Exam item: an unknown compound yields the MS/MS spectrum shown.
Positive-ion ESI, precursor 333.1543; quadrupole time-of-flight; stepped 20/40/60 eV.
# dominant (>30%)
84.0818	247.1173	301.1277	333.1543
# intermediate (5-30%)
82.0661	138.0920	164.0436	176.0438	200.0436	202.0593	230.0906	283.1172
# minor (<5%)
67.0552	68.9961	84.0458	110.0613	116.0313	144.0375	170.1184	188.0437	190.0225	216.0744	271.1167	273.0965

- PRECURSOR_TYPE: [M+H]+
- Candidate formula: C14H19F3N4O2
- Proposed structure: COCCC(=O)N1CCC(Nc2ccc(C(F)(F)F)nn2)CC1
